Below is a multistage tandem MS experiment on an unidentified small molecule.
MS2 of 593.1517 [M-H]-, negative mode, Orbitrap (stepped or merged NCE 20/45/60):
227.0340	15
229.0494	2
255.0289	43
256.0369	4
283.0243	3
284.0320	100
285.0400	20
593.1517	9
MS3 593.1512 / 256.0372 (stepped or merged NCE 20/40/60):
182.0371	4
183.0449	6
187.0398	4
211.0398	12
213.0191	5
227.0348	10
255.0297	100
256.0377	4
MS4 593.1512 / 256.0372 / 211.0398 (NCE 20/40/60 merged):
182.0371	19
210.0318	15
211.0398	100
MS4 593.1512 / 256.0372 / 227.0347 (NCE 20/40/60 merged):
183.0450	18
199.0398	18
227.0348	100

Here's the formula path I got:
C27H29O15-, minus C13H21O10 gives C14H8O5-, minus CHO2 gives C13H7O3-
C27H29O15-, minus C13H21O10 gives C14H8O5-, minus CHO gives C13H7O4-
Question: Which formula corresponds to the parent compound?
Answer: C27H30O15
Question: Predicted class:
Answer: Phenylpropanoids and polyketides > Flavonoids
Question: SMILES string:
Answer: CC1OC(Oc2c(-c3ccc(O)cc3)oc3cc(O)cc(O)c3c2=O)C(OC2OC(CO)C(O)C(O)C2O)C(O)C1O
Question: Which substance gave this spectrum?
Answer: Kaempferol-3-O-glucosyl(1-2)rhamnoside
Question: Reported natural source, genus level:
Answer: Ginkgo
